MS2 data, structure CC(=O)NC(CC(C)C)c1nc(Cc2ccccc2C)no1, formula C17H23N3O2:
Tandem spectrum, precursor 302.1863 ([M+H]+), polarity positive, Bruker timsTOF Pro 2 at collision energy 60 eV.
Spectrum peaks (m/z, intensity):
[
77.040 [43] <C6H5+>
79.055 [28] <C6H7+>
86.097 [22] <C5H12N+>
91.055 [6] <C7H7+>
93.071 [6] <C7H9+>
103.055 [38] <C8H7+>
104.050 [11]
105.071 [100] <C8H9+>
107.074 [8]
120.081 [31]
130.066 [13]
131.063 [20] <C8H7N2+>
132.069 [75] <C8H8N2+>
147.092 [9] <C9H11N2+>
]
Collision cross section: 172.1
